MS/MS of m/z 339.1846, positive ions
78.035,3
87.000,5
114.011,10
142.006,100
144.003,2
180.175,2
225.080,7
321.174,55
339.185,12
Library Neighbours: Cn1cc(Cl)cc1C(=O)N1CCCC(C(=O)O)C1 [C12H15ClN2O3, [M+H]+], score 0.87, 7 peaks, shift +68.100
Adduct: [M+H]+
Candidate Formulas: C13H24F2N4O4 (+2.3 ppm), C18H27ClN2O2 (+3.6 ppm), C9H23FN10OS (+3.6 ppm), C14H31N2O3PS (-5.8 ppm); 36 CHNOPSFCl formulas within 10 ppm
Formula: C18H27ClN2O2
Neutral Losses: H2O (water) to 321.174
Smiles: CC1CCC(O)C(C2CCCCN2C(=O)c2cc(Cl)cn2C)C1
Instrument: Bruker timsTOF Pro 2
Collision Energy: stepped 20/40/60 eV
Ccs: 179.6
